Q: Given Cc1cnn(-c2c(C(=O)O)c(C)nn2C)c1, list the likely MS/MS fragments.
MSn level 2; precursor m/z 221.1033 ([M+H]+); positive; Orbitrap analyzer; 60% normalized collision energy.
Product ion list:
• 42.0338 / 749
• 69.0445 / 386 C3H5N2+
• 80.0493 / 408 C5H6N+
• 81.0207 / 534
• 95.0602 / 324 C5H7N2+
• 107.0602 / 338 C6H7N2+
• 133.0759 / 999
• 148.0868 / 457
